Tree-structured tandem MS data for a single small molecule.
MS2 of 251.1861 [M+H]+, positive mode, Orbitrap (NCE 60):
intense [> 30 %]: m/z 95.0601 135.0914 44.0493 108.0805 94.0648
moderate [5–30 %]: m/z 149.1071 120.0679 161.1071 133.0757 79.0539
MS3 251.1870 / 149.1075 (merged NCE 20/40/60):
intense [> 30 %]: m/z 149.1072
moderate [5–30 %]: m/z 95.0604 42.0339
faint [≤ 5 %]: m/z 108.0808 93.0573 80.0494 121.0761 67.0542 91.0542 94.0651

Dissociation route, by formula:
C13H23N4O+, minus C4H10N2O gives C9H13N2+
FORMULA: C13H22N4O
SMILES: CC(=O)NCC1CCCN(C)C1c1cnn(C)c1
